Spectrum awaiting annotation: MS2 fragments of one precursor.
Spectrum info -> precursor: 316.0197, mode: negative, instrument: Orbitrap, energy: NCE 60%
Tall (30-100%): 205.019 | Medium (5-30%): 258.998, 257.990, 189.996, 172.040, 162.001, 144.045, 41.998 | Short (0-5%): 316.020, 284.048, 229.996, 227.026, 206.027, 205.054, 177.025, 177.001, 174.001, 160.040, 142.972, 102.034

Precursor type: [M-H]-
Mass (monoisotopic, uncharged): 317.0277
For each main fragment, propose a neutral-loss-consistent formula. 205.019 C10H7NO2S-; 172.040 C10H6NO2-; 144.045 C9H6NO-
Product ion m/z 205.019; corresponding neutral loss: C6H4Cl
Neutral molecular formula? C16H12ClNO2S
Output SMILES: Cn1c(=O)c(Sc2ccc(Cl)cc2)c(O)c2ccccc21
